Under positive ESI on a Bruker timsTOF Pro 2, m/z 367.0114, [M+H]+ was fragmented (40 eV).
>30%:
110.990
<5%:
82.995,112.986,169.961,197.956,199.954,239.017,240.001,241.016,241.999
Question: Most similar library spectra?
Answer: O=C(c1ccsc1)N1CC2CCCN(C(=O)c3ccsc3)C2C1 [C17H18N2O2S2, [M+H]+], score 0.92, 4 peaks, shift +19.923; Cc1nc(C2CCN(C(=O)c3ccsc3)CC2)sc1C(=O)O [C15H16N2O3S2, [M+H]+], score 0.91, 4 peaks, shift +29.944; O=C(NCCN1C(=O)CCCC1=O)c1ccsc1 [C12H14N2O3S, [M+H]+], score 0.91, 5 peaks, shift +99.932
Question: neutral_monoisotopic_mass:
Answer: 366.0038
Question: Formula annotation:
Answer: C15H15BrN2O2S
Question: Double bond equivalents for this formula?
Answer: 9
Question: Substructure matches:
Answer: amide, benzene ring, thiophene, aryl bromide
Question: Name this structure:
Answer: N-(4-bromophenyl)-4-[(thiophen-3-yl)formamido]butanamide
Question: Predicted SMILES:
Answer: O=C(CCCNC(=O)c1ccsc1)Nc1ccc(Br)cc1
